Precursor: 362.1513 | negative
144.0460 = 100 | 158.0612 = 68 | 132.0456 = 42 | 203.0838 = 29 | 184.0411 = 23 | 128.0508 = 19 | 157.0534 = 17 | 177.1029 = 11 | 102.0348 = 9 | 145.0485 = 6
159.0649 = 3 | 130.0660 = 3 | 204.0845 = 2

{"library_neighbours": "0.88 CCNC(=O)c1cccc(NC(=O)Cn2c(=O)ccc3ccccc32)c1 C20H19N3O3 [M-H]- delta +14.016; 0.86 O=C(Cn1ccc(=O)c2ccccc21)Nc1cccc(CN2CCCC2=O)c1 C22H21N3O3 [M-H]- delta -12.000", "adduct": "[M-H]-", "candidate_formulas": "C21H21N3O3 (+0.8 ppm), C9H18F5N9O (+8.6 ppm), C18H31Cl2NS (+8.7 ppm); 69 CHNOPSFCl formulas within 10 ppm", "formula": "C21H21N3O3", "smiles": "O=c1ccn(CC(=O)Nc2cc(C(=O)NCC)ccc2C)c2ccccc12", "instrument": "Bruker timsTOF Pro 2", "collision_energy": "40 eV", "ccs": "194.2"}
